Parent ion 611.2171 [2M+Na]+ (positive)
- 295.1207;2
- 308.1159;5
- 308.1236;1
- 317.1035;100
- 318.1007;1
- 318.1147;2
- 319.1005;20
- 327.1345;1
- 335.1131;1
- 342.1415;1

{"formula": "C15H19ClN2O2", "precursor_ion": "C30H38Cl2N4NaO4+", "instrument": "Bruker timsTOF Pro 2", "collision_energy": "20 eV", "ccs": "238.7"}
